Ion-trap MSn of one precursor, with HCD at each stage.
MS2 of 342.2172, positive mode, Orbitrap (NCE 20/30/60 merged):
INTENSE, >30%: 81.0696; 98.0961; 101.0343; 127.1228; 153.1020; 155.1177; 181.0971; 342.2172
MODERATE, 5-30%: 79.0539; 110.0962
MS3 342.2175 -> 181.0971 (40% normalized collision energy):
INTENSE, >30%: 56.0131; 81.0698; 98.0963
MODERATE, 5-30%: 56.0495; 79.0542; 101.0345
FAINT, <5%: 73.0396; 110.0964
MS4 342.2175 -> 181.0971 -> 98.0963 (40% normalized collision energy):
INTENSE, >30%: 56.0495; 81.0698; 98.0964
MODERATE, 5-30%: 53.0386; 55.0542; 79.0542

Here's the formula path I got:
C20H28N3O2+ -(C11H15N)-> C9H13N2O2+ -(C3HNO2)-> C6H12N+
Precursor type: [M+H]+. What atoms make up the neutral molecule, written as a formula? C20H27N3O2. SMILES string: CC1(CNC(=O)N2CC(=O)NC3CCCCC32)Cc2ccccc2C1. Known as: N-[(2-methyl-2,3-dihydro-1H-inden-2-yl)methyl]-3-oxo-decahydroquinoxaline-1-carboxamide.
